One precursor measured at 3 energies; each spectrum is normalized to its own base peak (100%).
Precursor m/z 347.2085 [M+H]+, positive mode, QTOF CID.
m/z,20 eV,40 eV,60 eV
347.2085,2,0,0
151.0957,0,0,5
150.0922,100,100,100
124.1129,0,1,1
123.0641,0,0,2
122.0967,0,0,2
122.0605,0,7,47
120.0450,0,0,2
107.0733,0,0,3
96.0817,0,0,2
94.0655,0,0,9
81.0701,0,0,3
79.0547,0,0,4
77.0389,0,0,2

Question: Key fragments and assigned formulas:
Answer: 150.0922 C9H12NO+; 122.0605 C7H8NO+
Question: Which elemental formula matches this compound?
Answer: C18H26N4O3
Question: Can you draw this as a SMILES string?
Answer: CCn1c(C)cc(C(=O)NCC2CC(c3nc(C)no3)CC2O)c1C
